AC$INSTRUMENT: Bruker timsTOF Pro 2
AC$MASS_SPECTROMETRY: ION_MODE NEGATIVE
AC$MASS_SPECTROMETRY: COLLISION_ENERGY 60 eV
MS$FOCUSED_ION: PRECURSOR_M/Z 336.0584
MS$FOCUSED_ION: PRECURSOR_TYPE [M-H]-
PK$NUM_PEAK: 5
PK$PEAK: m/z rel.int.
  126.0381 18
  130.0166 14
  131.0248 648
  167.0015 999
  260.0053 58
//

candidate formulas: C7H18Cl2FN7OS (+0.6 ppm), C15H16ClN3O2S (+1.5 ppm), C9H21Cl2N3O4S (+8.0 ppm), C10H14ClF2N7S (-9.3 ppm), C11H12ClN9S (+9.5 ppm); 95 CHNOPSFCl formulas within 10 ppm
formula: C15H16ClN3O2S
fragments: 260.0053 C12H7ClN3S-, 167.0015 C7H4ClN2O-, 131.0248 C7H3N2O-
smiles: s1c(C(=O)Nc2cc(Cl)ccc2NC(C)=O)cnc1C(C)C
name: N-(5-chloro-2-acetamidophenyl)-2-(propan-2-yl)-1,3-thiazole-5-carboxamide
